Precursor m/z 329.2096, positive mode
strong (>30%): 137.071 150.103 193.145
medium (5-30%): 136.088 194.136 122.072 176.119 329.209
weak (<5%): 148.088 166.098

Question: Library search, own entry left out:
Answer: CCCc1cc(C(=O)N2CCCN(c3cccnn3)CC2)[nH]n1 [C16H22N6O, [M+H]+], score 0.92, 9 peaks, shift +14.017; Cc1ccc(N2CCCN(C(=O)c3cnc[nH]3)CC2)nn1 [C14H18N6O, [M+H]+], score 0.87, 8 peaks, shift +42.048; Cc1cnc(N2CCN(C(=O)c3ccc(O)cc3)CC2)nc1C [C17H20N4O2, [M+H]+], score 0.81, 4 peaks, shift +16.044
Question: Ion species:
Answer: [M+H]+
Question: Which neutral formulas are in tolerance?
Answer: C9H26ClFN10 (+2.7 ppm), C17H24N6O (+3.5 ppm), C18H29FO4 (-8.1 ppm); 23 CHNOPSFCl formulas within 10 ppm
Question: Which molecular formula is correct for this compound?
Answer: C17H24N6O
Question: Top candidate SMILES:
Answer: CCCc1cc(C(=O)N2CCCN(c3ccc(C)nn3)CC2)[nH]n1
Question: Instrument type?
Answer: Bruker timsTOF Pro 2
Question: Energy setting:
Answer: 40 eV
Question: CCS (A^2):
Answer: 177.5
